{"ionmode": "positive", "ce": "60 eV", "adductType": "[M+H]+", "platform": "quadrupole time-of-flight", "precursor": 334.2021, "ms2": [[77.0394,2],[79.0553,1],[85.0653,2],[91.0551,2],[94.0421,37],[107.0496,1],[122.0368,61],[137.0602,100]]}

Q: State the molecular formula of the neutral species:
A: C19H27NO4
Q: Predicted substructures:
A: amide, methoxy, benzene ring
Q: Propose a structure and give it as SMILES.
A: COc1cc(CNC(=O)C2CCCCO2)ccc1OC1CCCC1
